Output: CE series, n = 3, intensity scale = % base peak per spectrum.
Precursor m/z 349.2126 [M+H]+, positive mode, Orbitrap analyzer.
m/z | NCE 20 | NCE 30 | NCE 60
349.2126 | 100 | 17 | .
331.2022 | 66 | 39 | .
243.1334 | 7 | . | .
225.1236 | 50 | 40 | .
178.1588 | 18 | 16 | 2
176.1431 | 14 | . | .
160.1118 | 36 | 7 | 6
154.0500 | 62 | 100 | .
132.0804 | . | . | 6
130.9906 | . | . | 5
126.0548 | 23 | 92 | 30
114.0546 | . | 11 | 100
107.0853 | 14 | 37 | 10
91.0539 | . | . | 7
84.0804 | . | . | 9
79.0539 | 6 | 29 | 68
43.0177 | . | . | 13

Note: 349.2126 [C19H29N2O4+] is the top peak at low CE, replaced by 114.0546 [C5H8NO2+] once the energy is high.
FORMULA: C19H28N2O4
SMILES: Cc1cc(COCC(=O)N2CC(C)(C)OC3(CC4CCC3C4)C2)no1
